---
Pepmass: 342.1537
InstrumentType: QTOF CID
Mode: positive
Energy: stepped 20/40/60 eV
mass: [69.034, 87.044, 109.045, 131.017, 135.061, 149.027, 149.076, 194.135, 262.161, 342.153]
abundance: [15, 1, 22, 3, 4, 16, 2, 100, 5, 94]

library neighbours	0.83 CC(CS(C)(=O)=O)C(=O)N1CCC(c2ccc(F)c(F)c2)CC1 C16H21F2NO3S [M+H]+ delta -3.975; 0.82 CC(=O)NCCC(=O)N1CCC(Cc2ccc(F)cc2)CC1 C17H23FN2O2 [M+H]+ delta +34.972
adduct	[M+H]+
candidate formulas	C17H24FNO3S (+1.0 ppm), C18H17F2N5 (+3.6 ppm), C11H25FN5O2PS (+4.0 ppm); 44 CHNOPSFCl formulas within 10 ppm
formula	C17H24FNO3S
diagnostic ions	109.045 = fluorobenzyl
smiles	C(C(C)C(=O)N1CCC(Cc2ccc(F)cc2)CC1)S(C)(=O)=O
name	1-{4-[(4-fluorophenyl)methyl]piperidin-1-yl}-3-methanesulfonyl-2-methylpropan-1-one
